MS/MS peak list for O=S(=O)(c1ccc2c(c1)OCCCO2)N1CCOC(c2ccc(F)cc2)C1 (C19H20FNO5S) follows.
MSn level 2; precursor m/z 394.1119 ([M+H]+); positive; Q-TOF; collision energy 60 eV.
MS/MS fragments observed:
-----
107.0132 (100)
150.0718 (68)
148.0563 (41)
135.0516 (33)
109.0453 (31)
149.0607 (22)
77.0394 (21)
133.0452 (20)
91.0549 (15)
103.0550 (14)
115.0550 (11)
146.0531 (9)
-----
